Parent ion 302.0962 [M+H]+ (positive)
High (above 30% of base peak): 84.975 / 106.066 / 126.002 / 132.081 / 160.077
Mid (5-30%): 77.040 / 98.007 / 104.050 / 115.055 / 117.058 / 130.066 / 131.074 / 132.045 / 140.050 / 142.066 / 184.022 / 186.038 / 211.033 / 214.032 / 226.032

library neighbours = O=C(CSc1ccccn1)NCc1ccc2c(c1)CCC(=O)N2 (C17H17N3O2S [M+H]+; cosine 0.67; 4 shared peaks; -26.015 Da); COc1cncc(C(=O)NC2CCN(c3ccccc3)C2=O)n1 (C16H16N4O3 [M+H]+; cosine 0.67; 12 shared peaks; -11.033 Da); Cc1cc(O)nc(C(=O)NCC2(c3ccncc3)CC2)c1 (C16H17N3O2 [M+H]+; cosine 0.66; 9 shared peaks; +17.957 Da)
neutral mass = 301.0885
candidate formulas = C15H15N3O2S (+1.4 ppm), C10H16ClN7S (+4.3 ppm), C8H18ClFN5O2P (+6.2 ppm); 45 CHNOPSFCl formulas within 10 ppm
formula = C15H15N3O2S
fragments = 160.077 C10H10NO+, 132.081 C9H10N+, 130.066 C9H8N+, 126.002 C5H4NOS+, 117.058 C8H7N+, 106.066 C7H8N+, 104.050 C7H6N+, 98.007 C4H4NS+
groups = amide, benzene ring
smiles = C(=O)(c1csnc1C)N1CCCc2cc(C(N)=O)ccc21
instrument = Bruker timsTOF Pro 2
collision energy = 60 eV
ccs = 174.1
